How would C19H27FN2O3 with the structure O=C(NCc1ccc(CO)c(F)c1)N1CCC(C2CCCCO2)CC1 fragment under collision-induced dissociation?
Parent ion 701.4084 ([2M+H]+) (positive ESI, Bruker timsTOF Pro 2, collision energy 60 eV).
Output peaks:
{"peaks": {"110.097": [81, "C7H12N+"], "126.092": [20, "C7H12NO+"], "135.119": 64, "138.071": [40, "C8H9FN+"], "152.144": [362, "C10H18N+"], "154.086": [21, "C8H12NO2+"], "168.139": [30, "C10H18NO+"], "170.154": [999, "C10H20NO+"], "178.123": [29, "C11H16NO+"], "196.133": [862, "C11H18NO2+"], "351.207": [51, "C19H28FN2O3+"]}}
